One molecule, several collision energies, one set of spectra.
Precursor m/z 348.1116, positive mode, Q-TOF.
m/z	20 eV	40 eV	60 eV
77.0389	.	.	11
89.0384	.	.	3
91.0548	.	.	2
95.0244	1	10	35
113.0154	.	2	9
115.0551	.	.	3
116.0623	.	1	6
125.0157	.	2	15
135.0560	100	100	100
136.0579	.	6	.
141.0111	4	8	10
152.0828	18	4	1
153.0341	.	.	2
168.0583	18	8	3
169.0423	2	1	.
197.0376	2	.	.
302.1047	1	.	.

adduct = [M+H]+
fragments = 168.0583 C9H11ClN+; 135.0560 C7H7N2O+; 125.0157 C7H6Cl+; 95.0244 C4H3N2O+; 77.0389 C6H5+
formula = C17H18ClN3O3
smiles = CCC(NC(=O)c1cnn(C2CC2)c1)(C(=O)O)c1ccc(Cl)cc1
